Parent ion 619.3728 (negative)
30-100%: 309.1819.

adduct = [2M-H]-
formula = C16H26N2O4
precursor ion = C32H51N4O8-
instrument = Bruker timsTOF Pro 2
collision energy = 20 eV
ccs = 241.5
